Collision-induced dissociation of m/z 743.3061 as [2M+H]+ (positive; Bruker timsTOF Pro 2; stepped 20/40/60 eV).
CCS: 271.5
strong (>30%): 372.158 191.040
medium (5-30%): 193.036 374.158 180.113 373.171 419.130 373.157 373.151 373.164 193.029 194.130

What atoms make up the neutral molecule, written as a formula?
C19H22ClN5O
PRECURSOR_FORMULA:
C38H45Cl2N10O2+
Deduced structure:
Cc1cc(CN2CCN(Cc3cnn(-c4ccc(Cl)cc4)c3)CC2)no1
